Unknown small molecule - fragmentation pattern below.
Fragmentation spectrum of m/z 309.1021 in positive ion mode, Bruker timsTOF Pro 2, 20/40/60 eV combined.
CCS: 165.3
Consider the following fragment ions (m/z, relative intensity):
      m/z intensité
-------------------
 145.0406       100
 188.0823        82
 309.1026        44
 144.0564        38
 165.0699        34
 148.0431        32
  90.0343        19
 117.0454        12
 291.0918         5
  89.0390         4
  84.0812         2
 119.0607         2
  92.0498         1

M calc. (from [M+H]+): 309.1021 - 1.0073 = 308.0948 Da
formula_candidates=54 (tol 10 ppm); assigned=C13H16N4O3S; error=+1.7 ppm; rdbe=8
Here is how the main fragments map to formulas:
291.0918 C13H15N4O2S+, loss of water (H2O)
188.0823 C10H10N3O+, loss of C3H7NO2S
148.0431 C5H10NO2S+, loss of C8H7N3O
145.0406 C8H5N2O+, loss of C5H12N2O2S
144.0564 C8H6N3+, loss of C5H11NO3S
117.0454 C7H5N2+, loss of C6H12N2O3S
Give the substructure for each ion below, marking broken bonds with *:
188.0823 *CCNC(=O)c1n[nH]c2ccccc12
148.0431 *CCN1CCCS1(=O)=O
145.0406 *C(=O)c1n[nH]c2ccccc12
117.0454 *c1n[nH]c2ccccc12
Formula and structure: C13H16N4O3S; O=C(NCCN1CCCS1(=O)=O)c1n[nH]c2ccccc12
